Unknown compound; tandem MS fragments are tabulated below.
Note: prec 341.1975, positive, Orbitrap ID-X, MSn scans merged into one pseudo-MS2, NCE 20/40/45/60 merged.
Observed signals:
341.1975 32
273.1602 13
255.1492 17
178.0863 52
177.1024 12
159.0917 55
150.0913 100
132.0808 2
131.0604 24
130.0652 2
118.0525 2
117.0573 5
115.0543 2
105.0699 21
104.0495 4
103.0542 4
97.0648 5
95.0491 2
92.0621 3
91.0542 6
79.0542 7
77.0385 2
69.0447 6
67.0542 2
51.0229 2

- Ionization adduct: [M+H]+
- Annotation, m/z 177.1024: C10H13N2O+
- Identify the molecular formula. C19H24N4O2
- What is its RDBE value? 10
- Detected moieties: amide; alcohol; pyridine; imidazole
- Output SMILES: O=C(NC1CC(Cn2ccnc2)CC1O)c1cc2c(cn1)CCCC2
